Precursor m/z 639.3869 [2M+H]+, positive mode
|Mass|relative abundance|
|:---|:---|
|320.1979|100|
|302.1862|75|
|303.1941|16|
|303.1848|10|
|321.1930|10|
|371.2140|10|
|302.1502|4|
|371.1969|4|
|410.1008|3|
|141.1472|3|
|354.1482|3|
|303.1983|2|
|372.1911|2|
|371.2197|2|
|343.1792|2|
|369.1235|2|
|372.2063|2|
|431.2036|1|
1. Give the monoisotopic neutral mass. 319.1896
2. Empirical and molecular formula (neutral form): C17H25N3O3
3. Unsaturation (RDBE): 7
4. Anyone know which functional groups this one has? amide; alcohol; pyridine
5. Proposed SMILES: CC(O)(CNC(=O)CNC(=O)c1cccnc1)C1CCCCC1
6. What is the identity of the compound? N-(2-cyclohexyl-2-hydroxypropyl)-2-[(pyridin-3-yl)formamido]acetamide
7. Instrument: Bruker timsTOF Pro 2
8. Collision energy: 20 eV
9. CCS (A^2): 256.4
